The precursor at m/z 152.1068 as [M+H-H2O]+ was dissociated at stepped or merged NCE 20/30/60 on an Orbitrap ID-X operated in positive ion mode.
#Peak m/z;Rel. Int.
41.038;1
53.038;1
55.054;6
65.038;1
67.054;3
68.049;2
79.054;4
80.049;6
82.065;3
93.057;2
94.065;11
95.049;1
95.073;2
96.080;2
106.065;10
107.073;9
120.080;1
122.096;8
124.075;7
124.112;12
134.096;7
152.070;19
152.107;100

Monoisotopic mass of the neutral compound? 169.1103. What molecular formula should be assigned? C9H15NO2. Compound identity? octahydroindolizine-2-carboxylic acid. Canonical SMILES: C1C(C(=O)O)CC2CCCCN12.
